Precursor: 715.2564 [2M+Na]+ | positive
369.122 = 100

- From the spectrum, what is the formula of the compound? C18H19FN2O4
- Deduce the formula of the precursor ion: C36H38F2N4NaO8+
- Assign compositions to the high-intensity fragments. 369.122 C18H19FN2NaO4+
- How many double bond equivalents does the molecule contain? 10
- MS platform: Bruker timsTOF Pro 2
- Which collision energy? 40 eV
- CCS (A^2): 252.0
